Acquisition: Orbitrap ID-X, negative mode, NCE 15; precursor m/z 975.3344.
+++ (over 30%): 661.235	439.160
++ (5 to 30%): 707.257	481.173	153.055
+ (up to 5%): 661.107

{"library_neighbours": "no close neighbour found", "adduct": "[M+HCOO]-", "neutral_mass": "930.3369", "formula": "C42H58O23", "precursor_ion": "C43H59O25-", "smiles": "C(=O)(CC(CC(C)C)(OC1OC(COC(C)=O)C(O)C(O)C1O)C(=O)OCc1ccc(OC2OC(CO)C(O)C(O)C2O)cc1)OCc1ccc(OC2OC(CO)C(O)C(O)C2O)cc1", "name": "Gymnoside III", "reported_from": "Gymnadenia conopsea"}
